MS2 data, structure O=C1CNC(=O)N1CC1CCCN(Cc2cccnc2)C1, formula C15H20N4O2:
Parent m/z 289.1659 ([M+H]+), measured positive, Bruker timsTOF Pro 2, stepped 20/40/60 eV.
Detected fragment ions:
65.0388 9
77.0384 2
79.0543 2
80.0495 2
84.0808 2
92.0497 78
94.0653 54
96.0812 52
151.0868 3
196.1089 90
289.1666 100
Ion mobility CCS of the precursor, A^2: 169.5
